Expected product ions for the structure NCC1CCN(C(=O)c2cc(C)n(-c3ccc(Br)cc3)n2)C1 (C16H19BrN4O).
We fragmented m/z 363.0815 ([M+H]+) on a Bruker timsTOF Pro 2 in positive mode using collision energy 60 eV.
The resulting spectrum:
strong (>30%): 184.063 [C11H8N2O+] 115.042 143.037 183.057 [C11H7N2O+]
medium (5-30%): 88.031 129.057 155.061 [C10H7N2+] 156.069 [C10H8N2+]
CCS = 177.0
